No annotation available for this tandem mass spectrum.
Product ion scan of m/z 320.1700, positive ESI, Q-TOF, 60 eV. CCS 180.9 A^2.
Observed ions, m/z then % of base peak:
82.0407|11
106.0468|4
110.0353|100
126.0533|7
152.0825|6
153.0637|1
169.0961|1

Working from [M+H]+: M = 320.1700 - 1.0073 = 319.1627 Da.
Accurate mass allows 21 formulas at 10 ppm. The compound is C13H20F3N5O (+2.3 ppm, 5 rings plus double bonds).
My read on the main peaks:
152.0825 C7H10N3O+, loss of C6H11F3N2
126.0533 C4H7F3N+, loss of C9H14N4O
110.0353 C4H4N3O+, loss of C9H17F3N2
106.0468 C4H6F2N+, loss of C9H15FN4O
For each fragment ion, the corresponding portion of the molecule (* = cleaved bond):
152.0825 *C(=O)Nc1cnn(CCC)c1
110.0353 *C(=O)Nc1cnn(*)c1
Conclusion: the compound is CCCn1cc(NC(=O)N2CCN(CC(F)(F)F)CC2)cn1, formula C13H20F3N5O.
